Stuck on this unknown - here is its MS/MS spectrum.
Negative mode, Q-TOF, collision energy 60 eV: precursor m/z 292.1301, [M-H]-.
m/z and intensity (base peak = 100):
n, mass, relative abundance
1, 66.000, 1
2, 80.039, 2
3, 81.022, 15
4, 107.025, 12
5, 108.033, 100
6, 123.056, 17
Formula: C14H19N3O4
Predicted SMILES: COc1cc(NC(=O)NC2CCC(C(=O)O)CC2)ccn1
